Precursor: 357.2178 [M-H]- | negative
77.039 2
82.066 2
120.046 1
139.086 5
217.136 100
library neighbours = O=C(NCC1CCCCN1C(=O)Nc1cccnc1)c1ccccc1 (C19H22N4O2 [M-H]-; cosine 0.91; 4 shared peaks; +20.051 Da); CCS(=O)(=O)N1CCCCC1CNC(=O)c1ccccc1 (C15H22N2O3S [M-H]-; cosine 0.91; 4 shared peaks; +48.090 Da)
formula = C21H30N2O3
fragments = 217.136 C13H17N2O-, 139.086 C7H11N2O-
rdbe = 8
smiles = O=C(NCC1CCCN(C(=O)CCC2CCOCC2)C1)c1ccccc1
name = N-({1-[3-(oxan-4-yl)propanoyl]piperidin-3-yl}methyl)benzamide
instrument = Bruker timsTOF Pro 2
collision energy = 40 eV
ccs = 188.4
